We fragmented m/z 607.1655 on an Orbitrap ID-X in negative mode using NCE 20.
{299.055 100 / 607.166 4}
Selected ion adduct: [M-H]-. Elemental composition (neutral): C28H32O15. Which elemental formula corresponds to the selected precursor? C28H31O15-. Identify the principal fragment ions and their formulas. 299.055 C16H11O6-. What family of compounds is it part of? Phenylpropanoids and polyketides > Flavonoids > Flavonoid glycosides. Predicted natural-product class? Shikimates and Phenylpropanoids; Flavonoids; Flavones. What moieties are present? phenol, alcohol, methoxy, glycoside, benzene ring. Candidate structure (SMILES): COc1ccc(-c2cc(=O)c3c(O)cc(OC4OC(COC5OC(C)C(O)C(O)C5O)C(O)C(O)C4O)cc3o2)cc1O. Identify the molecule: diosmin.
